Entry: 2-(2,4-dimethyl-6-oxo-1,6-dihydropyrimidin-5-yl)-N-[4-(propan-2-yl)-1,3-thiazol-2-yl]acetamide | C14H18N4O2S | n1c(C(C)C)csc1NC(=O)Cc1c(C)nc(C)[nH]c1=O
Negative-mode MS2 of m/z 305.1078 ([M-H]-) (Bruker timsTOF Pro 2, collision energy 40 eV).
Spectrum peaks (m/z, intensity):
Large, 30-100%: 163.0514; 135.0566; 97.9946 | Medium, 5-30%: 141.0495
